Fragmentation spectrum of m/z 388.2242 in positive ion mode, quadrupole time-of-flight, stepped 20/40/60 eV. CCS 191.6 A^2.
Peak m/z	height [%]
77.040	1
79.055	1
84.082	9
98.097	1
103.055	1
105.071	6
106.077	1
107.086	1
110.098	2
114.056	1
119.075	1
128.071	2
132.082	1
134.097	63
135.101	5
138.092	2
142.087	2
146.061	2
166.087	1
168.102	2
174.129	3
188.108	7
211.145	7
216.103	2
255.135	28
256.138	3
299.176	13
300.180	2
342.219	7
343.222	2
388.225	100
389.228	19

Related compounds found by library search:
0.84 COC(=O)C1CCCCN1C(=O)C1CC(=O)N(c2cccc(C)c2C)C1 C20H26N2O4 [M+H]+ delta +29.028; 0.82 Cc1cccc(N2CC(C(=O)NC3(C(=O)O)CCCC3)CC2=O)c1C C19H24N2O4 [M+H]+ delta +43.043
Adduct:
[M+H]+
neutral_monoisotopic_mass:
387.2158
Which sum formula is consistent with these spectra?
C21H29N3O4
What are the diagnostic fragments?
84.082 = tetrahydropyridinium (piperidine type)
Write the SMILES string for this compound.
Cc1cccc(N2CC(C(=O)N3CCC(N(C)CC(=O)O)CC3)CC2=O)c1C
